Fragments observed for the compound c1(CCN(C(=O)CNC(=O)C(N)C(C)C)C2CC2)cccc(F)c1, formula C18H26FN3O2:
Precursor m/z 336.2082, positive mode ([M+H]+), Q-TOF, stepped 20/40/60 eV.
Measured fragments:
low abundance, below 5%: 129.1025,77.0388,70.0656 | less abundant, 5-30%: 336.2082,157.0977,103.0547,72.0812 | abundant, above 30% of base peak: 237.1404,180.1189,123.0610
Collision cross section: 173.4
